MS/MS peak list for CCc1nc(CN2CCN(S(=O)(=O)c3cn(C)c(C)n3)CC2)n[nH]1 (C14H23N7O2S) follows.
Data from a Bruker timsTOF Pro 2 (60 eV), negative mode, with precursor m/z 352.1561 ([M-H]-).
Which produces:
strong (>30%): 95.0612 [C5H7N2-] 174.0339 [C5H8N3O2S-]
medium (5-30%): 63.9619 [O2S-] 109.0639 174.0403
weak (<5%): 243.0892
